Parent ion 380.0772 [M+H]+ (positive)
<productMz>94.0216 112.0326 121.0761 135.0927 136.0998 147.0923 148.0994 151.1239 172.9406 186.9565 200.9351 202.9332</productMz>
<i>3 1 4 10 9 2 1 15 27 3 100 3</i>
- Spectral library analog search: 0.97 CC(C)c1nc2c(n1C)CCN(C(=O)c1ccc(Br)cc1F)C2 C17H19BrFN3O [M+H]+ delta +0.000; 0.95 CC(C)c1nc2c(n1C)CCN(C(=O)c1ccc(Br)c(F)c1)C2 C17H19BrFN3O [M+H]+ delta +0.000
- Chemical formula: C17H19BrFN3O
- Give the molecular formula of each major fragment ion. 200.9351 C7H3BrFO+; 172.9406 C6H3BrF+; 136.0998 C8H12N2+
- Translate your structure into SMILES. CC(C)c1nc2c(n1C)CCN(C(=O)c1ccc(F)cc1Br)C2
- Instrument: Bruker timsTOF Pro 2
- Collision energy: 60 eV
- CCS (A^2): 180.4
